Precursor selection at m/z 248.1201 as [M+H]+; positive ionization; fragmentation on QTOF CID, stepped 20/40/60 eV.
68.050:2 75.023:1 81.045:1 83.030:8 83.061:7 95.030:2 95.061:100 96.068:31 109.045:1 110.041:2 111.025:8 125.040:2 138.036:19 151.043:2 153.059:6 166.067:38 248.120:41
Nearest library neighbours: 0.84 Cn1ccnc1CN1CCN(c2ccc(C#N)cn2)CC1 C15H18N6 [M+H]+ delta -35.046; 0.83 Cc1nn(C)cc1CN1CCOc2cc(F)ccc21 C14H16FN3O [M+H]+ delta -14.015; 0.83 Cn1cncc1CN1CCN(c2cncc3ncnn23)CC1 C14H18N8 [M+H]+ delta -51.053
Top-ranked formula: C13H14FN3O
Rings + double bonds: 8
Translate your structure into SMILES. Cn1nccc1CN1CCOc2ccc(F)cc21
